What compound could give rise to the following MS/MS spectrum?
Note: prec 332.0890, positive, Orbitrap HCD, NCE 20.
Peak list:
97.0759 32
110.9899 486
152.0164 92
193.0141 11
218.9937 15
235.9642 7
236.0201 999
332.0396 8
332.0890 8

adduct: [M+H]+
fragments: 236.0201 C11H10NOS2+; 152.0164 C7H6NOS+; 110.9899 C5H3OS+; 97.0759 C5H9N2+
formula: C16H17N3OS2
rdbe: 10
groups: amide, thiophene, pyrazole
smiles: Cc1cc(C)n(C(CNC(=O)c2cccs2)c2cccs2)n1
